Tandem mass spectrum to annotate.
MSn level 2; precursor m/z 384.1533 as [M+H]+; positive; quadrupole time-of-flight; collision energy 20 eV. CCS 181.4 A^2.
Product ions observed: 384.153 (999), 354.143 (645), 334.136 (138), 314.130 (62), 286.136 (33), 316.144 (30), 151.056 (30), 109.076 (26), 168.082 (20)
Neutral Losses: CH2O (formaldehyde) to 354.143
Formula: C18H20F3N3O3
Groups: amide; benzene ring; pyrazole; aryl fluoride
Smiles: C1OCc2cc(F)cc(CCNC(=O)Cc3c(C)nn(C(F)F)c3C)c2O1
